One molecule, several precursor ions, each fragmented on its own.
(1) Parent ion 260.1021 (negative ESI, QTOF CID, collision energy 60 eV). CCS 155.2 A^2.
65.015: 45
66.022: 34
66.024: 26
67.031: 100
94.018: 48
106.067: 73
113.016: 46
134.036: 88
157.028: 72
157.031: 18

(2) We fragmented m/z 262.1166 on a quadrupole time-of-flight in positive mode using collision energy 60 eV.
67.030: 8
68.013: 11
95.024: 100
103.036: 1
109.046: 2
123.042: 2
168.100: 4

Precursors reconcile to 261.1094 from 260.1021 as [M-H]-; 261.1093 from 262.1166 as [M+H]+.
What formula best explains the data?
C11H14F3N3O
Interpreted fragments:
from the [M-H]- precursor, 134.036 C6H4N3O-, 106.067 C7H8N-, 94.018 C4H2N2O-, 66.022 C3H2N2-, 65.015 C3HN2-
Structure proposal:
O=C(c1cnc[nH]1)N1CCCC(CC(F)(F)F)C1
